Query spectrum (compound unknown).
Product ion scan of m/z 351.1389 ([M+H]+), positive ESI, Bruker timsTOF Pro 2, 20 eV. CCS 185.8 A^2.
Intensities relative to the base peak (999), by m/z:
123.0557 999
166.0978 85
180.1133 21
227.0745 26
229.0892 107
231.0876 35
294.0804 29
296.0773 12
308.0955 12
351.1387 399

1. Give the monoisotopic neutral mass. 350.1310
2. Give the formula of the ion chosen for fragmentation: C17H21ClFN4O+
3. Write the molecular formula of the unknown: C17H20ClFN4O
4. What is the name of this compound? 4-(4-chloro-3-fluorophenyl)-1-(4,5-dimethyl-1H-pyrazole-3-carbonyl)-2-methylpiperazine
5. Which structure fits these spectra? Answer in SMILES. Cc1[nH]nc(C(=O)N2CCN(c3ccc(Cl)c(F)c3)CC2C)c1C
